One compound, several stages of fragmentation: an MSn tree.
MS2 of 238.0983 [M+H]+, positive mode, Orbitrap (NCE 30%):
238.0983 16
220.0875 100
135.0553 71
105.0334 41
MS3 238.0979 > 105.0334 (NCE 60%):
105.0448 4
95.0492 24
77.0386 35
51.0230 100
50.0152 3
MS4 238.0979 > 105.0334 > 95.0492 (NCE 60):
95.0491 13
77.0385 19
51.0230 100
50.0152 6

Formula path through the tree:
C14H12N3O+ -(C7H7N3)-> C7H5O+
- Which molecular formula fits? C14H11N3O
- Which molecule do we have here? OAC1
- Structure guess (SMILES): O=C(Nc1cc2cc[nH]c2cn1)c1ccccc1
